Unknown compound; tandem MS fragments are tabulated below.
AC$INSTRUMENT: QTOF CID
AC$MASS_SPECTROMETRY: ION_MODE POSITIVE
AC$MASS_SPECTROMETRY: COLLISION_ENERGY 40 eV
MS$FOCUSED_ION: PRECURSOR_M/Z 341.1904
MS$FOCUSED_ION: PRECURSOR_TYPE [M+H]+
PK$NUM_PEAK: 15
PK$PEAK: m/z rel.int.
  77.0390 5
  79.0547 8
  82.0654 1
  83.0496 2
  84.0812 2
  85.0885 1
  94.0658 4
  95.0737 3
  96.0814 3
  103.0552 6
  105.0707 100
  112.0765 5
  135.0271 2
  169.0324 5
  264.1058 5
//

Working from [M+H]+: M = 341.1904 - 1.0073 = 340.1831 Da.
Candidate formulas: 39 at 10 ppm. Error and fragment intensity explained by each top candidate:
C15H22F2N6O +2.4 ppm, 95%
C17H28N2O3S +3.1 ppm, 100%
C18H21FN6 +5.7 ppm, 96%
C14H24N6O4 -8.2 ppm, 93%
m/z 112.0765 -> C6H10NO+ (from C17H28N2O3S); no match within C18H21FN6.
Scoring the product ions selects C17H28N2O3S (mass error +3.1 ppm, RDBE 5).
Interpreting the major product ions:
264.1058 C14H18NO2S+, loss of C3H11NO
169.0324 C8H9O2S+, loss of C9H20N2O
105.0707 C8H9+, loss of C9H20N2O3S
103.0552 C8H7+, loss of C9H22N2O3S
79.0547 C6H7+, loss of C11H22N2O3S
Which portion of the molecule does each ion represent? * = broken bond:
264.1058 *CC1(*)CCN(S(=O)(=O)c2ccccc2CC)CC1
169.0324 *S(=O)(=O)c1ccccc1CC
105.0707 *c1ccccc1CC
103.0552 *c1ccccc1CC
Solution: [1-(2-ethylbenzenesulfonyl)-4-[(propan-2-yl)amino]piperidin-4-yl]methanol (C17H28N2O3S), SMILES CCc1ccccc1S(=O)(=O)N1CCC(CO)(NC(C)C)CC1.
